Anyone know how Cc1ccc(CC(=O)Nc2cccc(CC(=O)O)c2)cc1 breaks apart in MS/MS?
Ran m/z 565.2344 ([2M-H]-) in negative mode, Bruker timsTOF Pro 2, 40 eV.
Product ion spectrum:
strong (>30%): 131.050 [C9H7O-] 238.125 [C16H16NO-]
medium (5-30%): 106.067 [C7H8N-]
